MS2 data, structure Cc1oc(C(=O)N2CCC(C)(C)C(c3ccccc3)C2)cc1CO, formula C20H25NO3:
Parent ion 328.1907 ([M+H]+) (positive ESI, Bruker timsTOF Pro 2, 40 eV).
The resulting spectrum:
tall [over 30%]: 139.040 [C7H7O3+]
medium [5 to 30%]: 91.055 [C7H7+],121.029 [C7H5O2+],328.192 [C20H26NO3+]
short [up to 5%]: 105.070 [C8H9+],156.066 [C7H10NO3+]
Ion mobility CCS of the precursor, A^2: 180.9
